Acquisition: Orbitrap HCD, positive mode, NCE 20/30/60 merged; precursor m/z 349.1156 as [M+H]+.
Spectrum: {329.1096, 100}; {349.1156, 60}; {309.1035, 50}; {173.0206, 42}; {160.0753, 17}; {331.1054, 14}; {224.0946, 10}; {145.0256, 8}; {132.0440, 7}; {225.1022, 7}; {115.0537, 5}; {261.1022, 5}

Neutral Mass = 348.1086
Precursor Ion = C18H16F3N2O2+
Fragments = 331.1054 C18H14F3N2O+; 329.1096 C18H15F2N2O2+; 309.1035 C18H14FN2O2+; 173.0206 C8H4F3O+; 160.0753 C10H10NO+
Neutral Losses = H2O (water) to 331.1054, FH (hydrogen fluoride) to 329.1096
Formula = C18H15F3N2O2
Rdbe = 11
Groups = amide; lactam; benzene ring; trifluoromethyl
Smiles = O=C(Nc1cccc(N2CCCC2=O)c1)c1ccc(C(F)(F)F)cc1
